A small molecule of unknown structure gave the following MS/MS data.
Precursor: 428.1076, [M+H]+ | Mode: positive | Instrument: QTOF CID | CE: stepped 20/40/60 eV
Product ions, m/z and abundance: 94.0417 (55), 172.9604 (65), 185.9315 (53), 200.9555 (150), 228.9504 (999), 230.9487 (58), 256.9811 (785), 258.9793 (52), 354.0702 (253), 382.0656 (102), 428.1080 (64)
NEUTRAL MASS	427.0994
NEUTRAL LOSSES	C3H6O2 (C3H6O2 (methyl acetate or propionic acid)) to 354.0702
FORMULA	C19H26BrNO5
RDBE	7
SMILES	CCOC(=O)C1(NC(=O)c2cc(Br)c(OCC)c(OC)c2)CCCCC1
